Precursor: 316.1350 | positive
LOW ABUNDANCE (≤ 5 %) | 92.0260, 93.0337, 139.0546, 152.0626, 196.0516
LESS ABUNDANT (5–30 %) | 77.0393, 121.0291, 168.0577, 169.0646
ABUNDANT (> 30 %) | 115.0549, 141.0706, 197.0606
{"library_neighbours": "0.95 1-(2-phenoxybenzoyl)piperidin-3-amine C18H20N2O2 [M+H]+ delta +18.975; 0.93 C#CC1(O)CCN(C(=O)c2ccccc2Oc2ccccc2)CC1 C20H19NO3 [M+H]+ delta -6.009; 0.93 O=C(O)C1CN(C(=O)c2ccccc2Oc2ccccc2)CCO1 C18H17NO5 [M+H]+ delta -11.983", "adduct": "[M+H]+", "formula": "C18H18FNO3", "fragments": "169.0646 C12H9O+, 115.0549 C6H8FO+, 77.0393 C3H6FO+", "smiles": "O=C(c1ccccc1Oc1ccccc1)N1CCC(F)(CO)C1", "instrument": "Bruker timsTOF Pro 2", "collision_energy": "60 eV", "ccs": "174.3"}
